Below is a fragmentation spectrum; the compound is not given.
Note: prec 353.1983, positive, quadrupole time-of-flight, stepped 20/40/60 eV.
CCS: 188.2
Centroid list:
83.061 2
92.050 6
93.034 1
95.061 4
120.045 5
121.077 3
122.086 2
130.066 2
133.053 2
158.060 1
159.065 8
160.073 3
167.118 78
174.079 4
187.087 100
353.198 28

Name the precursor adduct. [M+H]+. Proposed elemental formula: C20H24N4O2. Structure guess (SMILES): Cn1nccc1C1OCCCC1CNc1ccc2nc(C3CC3)oc2c1.
